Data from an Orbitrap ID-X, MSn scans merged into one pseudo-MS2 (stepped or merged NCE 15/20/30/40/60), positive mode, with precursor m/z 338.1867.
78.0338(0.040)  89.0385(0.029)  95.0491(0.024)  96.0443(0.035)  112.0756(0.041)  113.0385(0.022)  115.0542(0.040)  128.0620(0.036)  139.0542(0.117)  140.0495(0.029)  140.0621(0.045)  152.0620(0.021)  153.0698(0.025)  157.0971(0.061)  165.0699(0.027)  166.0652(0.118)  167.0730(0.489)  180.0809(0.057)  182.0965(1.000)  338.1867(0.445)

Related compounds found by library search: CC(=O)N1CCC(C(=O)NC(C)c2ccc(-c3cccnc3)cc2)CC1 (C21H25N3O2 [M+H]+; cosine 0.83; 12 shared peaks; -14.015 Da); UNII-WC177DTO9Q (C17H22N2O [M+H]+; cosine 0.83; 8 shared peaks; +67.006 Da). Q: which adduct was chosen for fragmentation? [M+H]+. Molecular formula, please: C20H23N3O2. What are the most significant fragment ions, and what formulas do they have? 182.0965 C13H12N+, 167.0730 C12H9N+, 166.0652 C12H8N+. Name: 3-methyl-6-oxo-N-{1-[4-(pyridin-3-yl)phenyl]ethyl}piperidine-3-carboxamide. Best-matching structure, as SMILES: CC(NC(=O)C1(C)CCC(=O)NC1)c1ccc(-c2cccnc2)cc1.
